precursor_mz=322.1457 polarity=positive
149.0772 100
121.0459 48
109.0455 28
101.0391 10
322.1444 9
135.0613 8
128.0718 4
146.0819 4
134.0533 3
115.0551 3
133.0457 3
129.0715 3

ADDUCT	[M+H]+
FORMULA	C17H20FNO4
PRECURSOR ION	C17H21FNO4+
SMILES	O=C(O)CC1CN(C(=O)C2(c3ccc(F)cc3)CCC2)CCO1
INSTRUMENT	Bruker timsTOF Pro 2
COLLISION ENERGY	20/40/60 eV combined
CCS	168.8
